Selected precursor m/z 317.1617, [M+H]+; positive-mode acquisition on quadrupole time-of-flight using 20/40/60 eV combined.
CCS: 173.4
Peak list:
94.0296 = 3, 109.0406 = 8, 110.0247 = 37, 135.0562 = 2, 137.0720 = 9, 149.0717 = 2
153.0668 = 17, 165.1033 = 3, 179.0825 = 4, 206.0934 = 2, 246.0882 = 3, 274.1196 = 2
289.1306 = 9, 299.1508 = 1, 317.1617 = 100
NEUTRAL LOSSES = C2H4 (ethylene) to 289.1306
FORMULA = C16H20N4O3
SMILES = CCOc1cccc(N2CCN(C(=O)c3ncoc3C)CC2)n1
